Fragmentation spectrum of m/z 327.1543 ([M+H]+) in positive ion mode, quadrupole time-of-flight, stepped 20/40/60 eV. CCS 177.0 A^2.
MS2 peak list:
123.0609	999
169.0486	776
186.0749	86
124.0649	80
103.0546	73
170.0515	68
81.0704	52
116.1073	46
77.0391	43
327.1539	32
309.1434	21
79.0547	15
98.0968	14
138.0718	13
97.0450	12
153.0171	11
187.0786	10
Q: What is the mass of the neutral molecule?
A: 326.1464
Q: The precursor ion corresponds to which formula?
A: C16H24FN2O2S+
Q: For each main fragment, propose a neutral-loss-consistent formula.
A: 186.0749 C9H13FNS+; 169.0486 C9H10FS+; 123.0609 C8H8F+
Q: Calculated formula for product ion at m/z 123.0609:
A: C8H8F+
Q: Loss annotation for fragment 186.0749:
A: C7H11NO2
Q: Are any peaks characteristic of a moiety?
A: 77.0391 = phenyl
Q: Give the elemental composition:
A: C16H23FN2O2S
Q: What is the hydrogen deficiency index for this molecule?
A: 6
Q: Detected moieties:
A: alcohol, urea, thioether, benzene ring, aryl fluoride
Q: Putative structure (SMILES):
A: c1(F)ccc(CNC(=O)NCC2CCC(O)C2)c(CSC)c1
